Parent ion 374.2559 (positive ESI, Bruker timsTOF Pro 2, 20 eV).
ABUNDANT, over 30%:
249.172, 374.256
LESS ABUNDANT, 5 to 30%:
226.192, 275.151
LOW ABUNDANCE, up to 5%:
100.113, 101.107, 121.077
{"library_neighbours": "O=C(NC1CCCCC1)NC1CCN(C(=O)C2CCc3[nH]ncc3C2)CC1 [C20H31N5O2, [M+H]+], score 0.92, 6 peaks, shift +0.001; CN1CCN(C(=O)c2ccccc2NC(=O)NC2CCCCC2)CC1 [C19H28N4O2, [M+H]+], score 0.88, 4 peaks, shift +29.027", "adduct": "[M+H]+", "neutral_mass": "373.2478", "formula": "C20H31N5O2", "fragments": "275.151 C14H19N4O2+; 249.172 C13H21N4O+; 226.192 C12H24N3O+", "groups": "amide, urea, piperidine, pyrazole", "smiles": "O=C(NC1CCCCC1)NC1CCN(C(=O)C2CCc3cn[nH]c3C2)CC1"}
